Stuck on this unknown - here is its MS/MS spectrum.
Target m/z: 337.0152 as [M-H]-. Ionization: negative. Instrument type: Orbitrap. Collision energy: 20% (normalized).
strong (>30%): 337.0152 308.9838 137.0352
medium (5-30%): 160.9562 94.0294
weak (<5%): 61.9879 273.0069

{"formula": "C15H12Cl2N2O3", "smiles": "O=C(NC1CCOc2c1ccc(Cl)c2Cl)c1cccc(=O)[nH]1"}
